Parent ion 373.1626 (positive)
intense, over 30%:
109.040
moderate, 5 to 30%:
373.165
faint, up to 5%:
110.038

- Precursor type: [M+H]+
- Theoretical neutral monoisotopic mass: 372.1546
- Deduce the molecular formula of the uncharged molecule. C17H20N6O4
- Assigned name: 1-methyl-N-[1-(2-methyl-5-nitropyridine-3-carbonyl)piperidin-4-yl]-1H-pyrazole-4-carboxamide
- Candidate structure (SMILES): Cc1ncc([N+](=O)[O-])cc1C(=O)N1CCC(NC(=O)c2cnn(C)c2)CC1
- Which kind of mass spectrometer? Bruker timsTOF Pro 2
- Collision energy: 20 eV
- Collision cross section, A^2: 205.0
